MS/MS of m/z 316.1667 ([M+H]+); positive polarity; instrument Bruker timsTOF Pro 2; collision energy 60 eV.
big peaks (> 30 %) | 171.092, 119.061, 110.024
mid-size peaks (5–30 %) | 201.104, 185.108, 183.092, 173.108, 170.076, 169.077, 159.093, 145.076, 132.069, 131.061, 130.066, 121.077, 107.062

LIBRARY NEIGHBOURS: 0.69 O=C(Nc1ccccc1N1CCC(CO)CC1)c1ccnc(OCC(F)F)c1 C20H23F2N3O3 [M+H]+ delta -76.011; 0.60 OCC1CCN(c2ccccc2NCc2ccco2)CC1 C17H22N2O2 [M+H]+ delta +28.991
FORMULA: C17H21N3O3
GROUPS: amide, alcohol, aniline nitrogen, benzene ring, piperidine
SMILES: Cc1ocnc1C(=O)Nc1ccccc1N1CCC(CO)CC1
